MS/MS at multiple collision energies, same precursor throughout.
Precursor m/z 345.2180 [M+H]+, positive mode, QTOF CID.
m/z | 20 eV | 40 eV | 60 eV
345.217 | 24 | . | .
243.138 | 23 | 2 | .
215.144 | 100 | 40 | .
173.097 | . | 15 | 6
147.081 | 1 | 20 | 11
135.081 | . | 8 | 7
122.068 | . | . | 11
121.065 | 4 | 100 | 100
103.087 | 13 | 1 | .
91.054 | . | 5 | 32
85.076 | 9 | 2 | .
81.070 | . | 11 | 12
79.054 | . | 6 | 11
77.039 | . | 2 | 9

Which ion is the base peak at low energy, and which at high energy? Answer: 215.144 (C15H19O+) and 121.065 (C8H9O+), respectively.
formula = C20H28N2O3
smiles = COc1cccc(CC2(C(=O)NCCCC(N)=O)CC3CCC2C3)c1
